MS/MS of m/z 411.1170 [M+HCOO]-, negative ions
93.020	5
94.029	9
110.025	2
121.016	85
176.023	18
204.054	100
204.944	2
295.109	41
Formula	C18H17F3N2O3
Smiles	O=C(c1ccc(OCc2ccccc2)nc1)N1CCC(O)(C(F)(F)F)C1
Instrument	Bruker timsTOF Pro 2
Collision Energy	40 eV
Ccs	197.1
